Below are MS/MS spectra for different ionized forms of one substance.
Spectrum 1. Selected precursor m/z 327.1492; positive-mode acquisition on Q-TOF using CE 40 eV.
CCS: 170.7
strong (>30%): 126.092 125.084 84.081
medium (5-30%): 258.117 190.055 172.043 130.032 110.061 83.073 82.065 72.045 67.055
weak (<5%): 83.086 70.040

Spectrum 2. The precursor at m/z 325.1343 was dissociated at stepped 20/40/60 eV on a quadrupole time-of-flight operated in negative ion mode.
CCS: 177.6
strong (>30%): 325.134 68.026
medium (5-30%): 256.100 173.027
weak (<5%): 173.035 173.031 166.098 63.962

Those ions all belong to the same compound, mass 326.1419 from 327.1492 as [M+H]+; 326.1416 from 325.1343 as [M-H]-.
- What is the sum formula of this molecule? C14H22N4O3S
- Give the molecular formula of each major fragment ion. from the [M-H]- precursor, 256.100 C12H18NO3S-, 173.027 C7H9O3S-, 68.026 C2H2N3-
- Connectivity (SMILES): N1(C(=O)CS(=O)(=O)C2CCCC2)CCCC(n2cncn2)C1
